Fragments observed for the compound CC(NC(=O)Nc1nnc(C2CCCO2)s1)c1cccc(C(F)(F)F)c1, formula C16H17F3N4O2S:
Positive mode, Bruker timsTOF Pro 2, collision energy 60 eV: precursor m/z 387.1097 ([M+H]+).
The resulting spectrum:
[71.0502,64] C4H7O+
[75.0023,3]
[78.0342,4]
[99.0146,3]
[102.0126,100] C2H4N3S+
[104.0626,3]
[127.0356,4] C7H5F2+
[127.9912,3] C3H2N3OS+
[133.0453,69] C9H6F+
[152.0286,6]
[153.0516,39]
[154.0434,6] C6H8N3S+
[172.0548,42]
Ion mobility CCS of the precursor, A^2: 186.7
